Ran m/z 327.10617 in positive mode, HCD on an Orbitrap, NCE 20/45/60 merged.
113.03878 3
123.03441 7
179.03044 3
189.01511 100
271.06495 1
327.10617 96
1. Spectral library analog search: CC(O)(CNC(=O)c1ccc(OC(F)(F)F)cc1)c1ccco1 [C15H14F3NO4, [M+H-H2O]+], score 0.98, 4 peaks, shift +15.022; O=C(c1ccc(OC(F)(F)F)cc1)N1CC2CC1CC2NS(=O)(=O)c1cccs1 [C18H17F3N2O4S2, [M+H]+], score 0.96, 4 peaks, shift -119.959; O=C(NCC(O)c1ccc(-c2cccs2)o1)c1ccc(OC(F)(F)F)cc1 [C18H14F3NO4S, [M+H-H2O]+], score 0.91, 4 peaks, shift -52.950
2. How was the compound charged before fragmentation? [M+H]+
3. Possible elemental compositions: C14H13F3N4O2 (-0.5 ppm), C19H16ClFN2 (+0.9 ppm), C13H17F3O6 (+3.6 ppm); 35 CHNOPSFCl formulas within 5 ppm
4. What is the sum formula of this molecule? C14H13F3N4O2
5. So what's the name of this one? 3-METHYL-7-[4-(TRIFLUOROMETHOXY)BENZOYL]-5H,6H,7H,8H-[1,2,4]TRIAZOLO[4,3-A]PYRAZINE
6. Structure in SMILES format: Cc1nnc2n1CCN(C(=O)c1ccc(OC(F)(F)F)cc1)C2
